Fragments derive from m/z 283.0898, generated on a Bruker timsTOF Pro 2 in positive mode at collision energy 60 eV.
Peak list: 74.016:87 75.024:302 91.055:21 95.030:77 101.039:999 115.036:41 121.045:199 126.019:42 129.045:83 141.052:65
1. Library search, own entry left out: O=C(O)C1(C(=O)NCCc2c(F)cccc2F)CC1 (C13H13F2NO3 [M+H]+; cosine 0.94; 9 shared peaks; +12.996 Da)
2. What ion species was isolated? [M+H]+
3. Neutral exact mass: 282.0816
4. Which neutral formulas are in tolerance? C13H12F2N2O3 (+3.3 ppm), C7H15ClN6O4 (-6.4 ppm), C14H19O2PS (-6.4 ppm), C7H13F2N6O2P (+6.9 ppm), C10H19ClN2O3S (+7.2 ppm); 36 CHNOPSFCl formulas within 10 ppm
5. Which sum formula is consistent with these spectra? C13H12F2N2O3
6. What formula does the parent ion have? C13H13F2N2O3+
7. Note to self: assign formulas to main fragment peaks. 141.052 C8H7F2+, 126.019 C5H4NO3+, 115.036 C6H5F2+
8. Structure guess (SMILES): c1c(OC)noc1C(=O)NC(C)c1c(F)cccc1F
